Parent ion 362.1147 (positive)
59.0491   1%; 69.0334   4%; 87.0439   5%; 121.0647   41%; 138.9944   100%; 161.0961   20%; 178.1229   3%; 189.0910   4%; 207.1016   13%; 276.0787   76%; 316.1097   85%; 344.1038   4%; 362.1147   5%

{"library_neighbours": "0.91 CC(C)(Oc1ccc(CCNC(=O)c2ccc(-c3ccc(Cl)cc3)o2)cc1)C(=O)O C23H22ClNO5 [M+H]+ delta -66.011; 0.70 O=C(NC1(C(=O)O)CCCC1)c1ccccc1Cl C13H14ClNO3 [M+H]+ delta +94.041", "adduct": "[M+H]+", "candidate_formulas": "C19H20ClNO4 (-1.8 ppm), C14H17F2N3O6 (-3.1 ppm), C13H25Cl2NO6 (+4.2 ppm); 51 CHNOPSFCl formulas within 5 ppm", "formula": "C19H20ClNO4", "neutral_losses": "CH2O2 (formic acid (or H2O + CO)) to 316.1097", "class": "Phenoxyacetic acid derivatives", "smiles": "CC(C)(Oc1ccc(CCNC(=O)c2ccc(Cl)cc2)cc1)C(=O)O", "name": "bezafibrate", "instrument": "Orbitrap ID-X", "collision_energy": "NCE 20%"}
